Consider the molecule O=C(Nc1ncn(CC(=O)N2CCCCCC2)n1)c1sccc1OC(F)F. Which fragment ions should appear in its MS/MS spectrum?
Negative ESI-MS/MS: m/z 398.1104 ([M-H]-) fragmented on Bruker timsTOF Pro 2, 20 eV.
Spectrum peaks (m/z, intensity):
over 30%: 248.115 [C11H14N5O2-]; 398.110 [C16H18F2N5O3S-]; 148.987 [C5H3F2OS-]; 348.113 [C15H18N5O3S-]
5 to 30%: 98.990
up to 5%: 128.982 [C5H2FOS-]
Collision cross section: 189.5
